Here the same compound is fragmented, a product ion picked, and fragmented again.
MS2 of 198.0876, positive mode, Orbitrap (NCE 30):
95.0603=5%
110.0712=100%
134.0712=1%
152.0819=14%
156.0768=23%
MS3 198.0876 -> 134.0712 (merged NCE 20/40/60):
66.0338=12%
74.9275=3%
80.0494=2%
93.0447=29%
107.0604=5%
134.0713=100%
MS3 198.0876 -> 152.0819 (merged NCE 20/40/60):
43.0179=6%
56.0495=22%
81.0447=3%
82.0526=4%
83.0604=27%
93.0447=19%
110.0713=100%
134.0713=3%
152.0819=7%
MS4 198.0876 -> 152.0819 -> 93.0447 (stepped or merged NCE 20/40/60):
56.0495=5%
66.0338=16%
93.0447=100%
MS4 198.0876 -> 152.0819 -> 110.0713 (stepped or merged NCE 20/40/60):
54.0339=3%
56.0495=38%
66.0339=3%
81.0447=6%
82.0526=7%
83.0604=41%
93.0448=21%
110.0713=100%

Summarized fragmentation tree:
C8H12N3O3+ -(CH4O3)-> C7H8N3+
C8H12N3O3+ -(CH2O2)-> C7H10N3O+ -(C2H5NO)-> C5H5N2+
C8H12N3O3+ -(CH2O2)-> C7H10N3O+ -(C2H2O)-> C5H8N3+
Adduct: [M+H]+
Formula: C8H11N3O3
Smiles: c1nc[nH]c1CC(NC(C)=O)C(=O)O
Name: N-Acetyl-L-histidine
